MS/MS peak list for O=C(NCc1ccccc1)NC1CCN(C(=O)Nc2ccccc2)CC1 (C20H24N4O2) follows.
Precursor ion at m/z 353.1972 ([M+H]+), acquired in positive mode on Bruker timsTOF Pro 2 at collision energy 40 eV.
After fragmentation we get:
MZ;RelativeIntensity;Annotation
82.0653;0.05;C5H8N+
84.0809;0.46;C5H10N+
91.0543;0.16;C7H7+
99.0554;0.07;C4H7N2O+
110.0600;0.02;C6H8NO+
127.0869;1.00;C6H11N2O+
153.0661;0.04;C7H9N2O2+
